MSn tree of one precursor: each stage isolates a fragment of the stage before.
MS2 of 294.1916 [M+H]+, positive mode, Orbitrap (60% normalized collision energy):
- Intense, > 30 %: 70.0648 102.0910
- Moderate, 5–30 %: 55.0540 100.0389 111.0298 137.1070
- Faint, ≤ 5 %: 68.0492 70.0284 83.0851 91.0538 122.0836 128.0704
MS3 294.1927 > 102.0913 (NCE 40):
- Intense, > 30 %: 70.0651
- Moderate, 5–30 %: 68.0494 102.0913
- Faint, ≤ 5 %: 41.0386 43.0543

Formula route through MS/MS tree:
C14H24N5O2+ -(C9H12N4O)-> C5H12NO+
formula	C14H23N5O2
smiles	COC1CCN(C(=O)Nc2ncn(C3CCCCC3)n2)C1
